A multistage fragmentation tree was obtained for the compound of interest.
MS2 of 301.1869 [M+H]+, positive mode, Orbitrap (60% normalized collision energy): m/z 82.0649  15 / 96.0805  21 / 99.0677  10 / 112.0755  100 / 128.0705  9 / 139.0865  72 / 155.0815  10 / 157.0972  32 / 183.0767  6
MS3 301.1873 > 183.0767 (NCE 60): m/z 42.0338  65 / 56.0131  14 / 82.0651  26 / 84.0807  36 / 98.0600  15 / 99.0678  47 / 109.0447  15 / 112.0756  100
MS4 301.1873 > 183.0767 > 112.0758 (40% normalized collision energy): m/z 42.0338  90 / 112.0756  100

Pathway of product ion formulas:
C13H25N4O4+ -(C5H14N2O)-> C8H11N2O3+ -(C2HNO2)-> C6H10NO+
Which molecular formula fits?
C13H24N4O4
Tentative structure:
CCCCNC(=O)NC(=O)CN1CCCC(O)(C(N)=O)C1
